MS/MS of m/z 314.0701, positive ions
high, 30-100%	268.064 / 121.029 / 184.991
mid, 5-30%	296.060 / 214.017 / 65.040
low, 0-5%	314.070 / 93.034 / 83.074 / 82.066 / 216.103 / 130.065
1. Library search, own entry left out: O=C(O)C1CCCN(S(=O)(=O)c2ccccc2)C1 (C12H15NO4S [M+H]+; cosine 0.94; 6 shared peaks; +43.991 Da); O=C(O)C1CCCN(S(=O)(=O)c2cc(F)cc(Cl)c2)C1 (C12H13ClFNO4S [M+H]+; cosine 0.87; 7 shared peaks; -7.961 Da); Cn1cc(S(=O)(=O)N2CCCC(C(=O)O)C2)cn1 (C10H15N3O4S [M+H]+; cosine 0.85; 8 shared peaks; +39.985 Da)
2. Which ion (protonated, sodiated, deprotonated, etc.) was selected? [M+H]+
3. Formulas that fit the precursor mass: C10H16FNO7S (-1.0 ppm), C8H10F3N5O5 (-1.9 ppm), C13H15NO6S (+2.6 ppm), C7H13F5N3O3P (+4.3 ppm); 62 CHNOPSFCl formulas within 10 ppm
4. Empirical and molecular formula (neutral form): C13H15NO6S
5. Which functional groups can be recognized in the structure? carboxylic acid, sulfonamide, benzene ring, piperidine
6. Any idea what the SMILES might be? O=C(O)C1CCCN(S(=O)(=O)c2cccc3c2OCO3)C1
7. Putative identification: 1-(1,3-dioxaindane-4-sulfonyl)piperidine-3-carboxylic acid
8. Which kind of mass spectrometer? Bruker timsTOF Pro 2
9. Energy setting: stepped 20/40/60 eV
10. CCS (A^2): 160.6
